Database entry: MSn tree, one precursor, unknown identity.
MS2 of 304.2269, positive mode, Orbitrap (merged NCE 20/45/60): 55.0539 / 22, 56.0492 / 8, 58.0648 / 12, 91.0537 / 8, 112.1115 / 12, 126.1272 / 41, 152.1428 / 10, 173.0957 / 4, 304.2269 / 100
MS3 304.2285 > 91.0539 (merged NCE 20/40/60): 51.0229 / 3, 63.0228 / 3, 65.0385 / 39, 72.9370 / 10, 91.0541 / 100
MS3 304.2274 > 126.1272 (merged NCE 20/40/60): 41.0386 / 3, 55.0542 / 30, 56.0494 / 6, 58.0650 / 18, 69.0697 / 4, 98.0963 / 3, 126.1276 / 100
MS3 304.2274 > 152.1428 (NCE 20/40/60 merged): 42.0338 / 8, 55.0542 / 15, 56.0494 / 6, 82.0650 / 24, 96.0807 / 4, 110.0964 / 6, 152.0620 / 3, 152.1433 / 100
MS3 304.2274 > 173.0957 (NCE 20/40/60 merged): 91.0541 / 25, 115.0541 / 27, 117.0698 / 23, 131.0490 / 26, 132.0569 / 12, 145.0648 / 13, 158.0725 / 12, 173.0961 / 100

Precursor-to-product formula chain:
C19H30NO2+ -(C12H23NO2)-> C7H7+
C19H30NO2+ -(C11H14O2)-> C8H16N+
C19H30NO2+ -(C9H12O2)-> C10H18N+
C19H30NO2+ -(C7H17NO)-> C12H13O+
What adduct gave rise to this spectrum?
[M+H]+
What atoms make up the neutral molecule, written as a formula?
C19H29NO2
Report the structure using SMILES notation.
C=CCc1ccccc1OCC(O)CN1C(C)CCCC1C
Best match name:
1-(2,6-dimethylpiperidyl)-3-(2-prop-2-enylphenoxy)propan-2-ol
